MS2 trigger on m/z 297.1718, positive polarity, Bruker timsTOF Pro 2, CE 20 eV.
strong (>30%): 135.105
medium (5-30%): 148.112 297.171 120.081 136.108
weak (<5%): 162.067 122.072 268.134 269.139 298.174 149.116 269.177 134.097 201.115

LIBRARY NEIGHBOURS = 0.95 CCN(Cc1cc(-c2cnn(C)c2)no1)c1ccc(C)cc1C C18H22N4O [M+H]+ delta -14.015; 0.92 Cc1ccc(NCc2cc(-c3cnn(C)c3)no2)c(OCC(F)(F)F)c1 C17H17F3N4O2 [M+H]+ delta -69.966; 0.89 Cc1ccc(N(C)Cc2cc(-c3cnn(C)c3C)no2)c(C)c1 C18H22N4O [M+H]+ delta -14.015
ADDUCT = [M+H]+
NEUTRAL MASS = 296.1637
FORMULA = C17H20N4O
FRAGMENTS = 162.067 C8H8N3O+; 148.112 C10H14N+; 135.105 C9H13N+; 120.081 C8H10N+
SMILES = CCc1cccc(C)c1NCc1cc(-c2cnn(C)c2)no1
